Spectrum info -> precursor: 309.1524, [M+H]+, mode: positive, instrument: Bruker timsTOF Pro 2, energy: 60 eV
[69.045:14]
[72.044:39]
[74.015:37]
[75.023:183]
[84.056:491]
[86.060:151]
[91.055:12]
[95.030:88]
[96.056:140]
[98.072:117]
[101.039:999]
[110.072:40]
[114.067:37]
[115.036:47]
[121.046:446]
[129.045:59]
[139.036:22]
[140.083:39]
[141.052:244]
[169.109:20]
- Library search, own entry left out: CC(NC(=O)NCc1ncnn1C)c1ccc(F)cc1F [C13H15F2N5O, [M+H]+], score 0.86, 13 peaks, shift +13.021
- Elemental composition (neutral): C15H18F2N4O
- Predicted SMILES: CC(c1ccc(F)cc1F)N1CCOC(c2nncn2C)C1
